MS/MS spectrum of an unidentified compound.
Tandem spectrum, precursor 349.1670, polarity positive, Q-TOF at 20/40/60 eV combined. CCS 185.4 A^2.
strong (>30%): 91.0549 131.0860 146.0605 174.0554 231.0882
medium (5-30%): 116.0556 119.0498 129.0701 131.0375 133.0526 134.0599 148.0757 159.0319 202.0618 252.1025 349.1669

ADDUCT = [M+H]+
FORMULA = C20H20N4O2
SMILES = COc1cccc(-n2cc(C(=O)N3CCC3Cc3ccccc3)nn2)c1
